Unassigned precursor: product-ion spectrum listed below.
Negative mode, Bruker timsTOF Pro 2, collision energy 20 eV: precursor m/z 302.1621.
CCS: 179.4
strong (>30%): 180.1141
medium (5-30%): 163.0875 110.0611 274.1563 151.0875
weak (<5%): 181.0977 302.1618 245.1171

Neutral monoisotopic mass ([M-H]-): 302.1621 + 1.0073 = 303.1694 Da
14 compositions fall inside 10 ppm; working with C15H21N5O2 (-0.5 ppm; RDBE 8).
Consistent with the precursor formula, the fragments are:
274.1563 C15H20N3O2-, loss of nitrogen (N2)
180.1141 C9H14N3O-, loss of C6H6N2O
163.0875 C9H11N2O-, loss of C6H9N3O
151.0875 C8H11N2O-, loss of C7H9N3O
110.0611 C6H8NO-, loss of C9H12N4O
Match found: C15H21N5O2 / CCc1n[nH]c(=O)c(CNC(=O)C2CCC3(C2)N=N3)c1CC
